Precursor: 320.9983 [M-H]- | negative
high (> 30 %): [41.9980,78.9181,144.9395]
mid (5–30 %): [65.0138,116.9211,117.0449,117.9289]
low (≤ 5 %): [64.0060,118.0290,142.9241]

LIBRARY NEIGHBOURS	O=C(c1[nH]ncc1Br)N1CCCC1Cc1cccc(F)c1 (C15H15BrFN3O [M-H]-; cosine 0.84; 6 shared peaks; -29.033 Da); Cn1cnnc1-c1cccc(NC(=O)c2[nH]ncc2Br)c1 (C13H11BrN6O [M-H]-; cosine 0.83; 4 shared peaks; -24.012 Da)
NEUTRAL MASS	322.0065
FORMULA	C12H11BrN4O2
FRAGMENTS	144.9395 C3H2BrN2-, 117.0449 C7H5N2-, 78.9181 Br-, 65.0138 C3HN2-, 41.9980 CNO-
SMILES	n1cc(Br)c(C(=O)NN=Cc2ccccc2OC)[nH]1
INSTRUMENT	Orbitrap ID-X
COLLISION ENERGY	NCE 60%
